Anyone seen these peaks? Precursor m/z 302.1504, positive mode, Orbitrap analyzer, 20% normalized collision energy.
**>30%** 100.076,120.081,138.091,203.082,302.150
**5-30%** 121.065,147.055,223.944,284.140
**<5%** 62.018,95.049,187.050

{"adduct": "[M+H]+", "formula": "C16H19N3O3", "smiles": "O=C(CC1NCCCC1O)Cn1cnc2ccccc2c1=O", "name": "Febrifugine", "main_genus": "Hydrangea"}
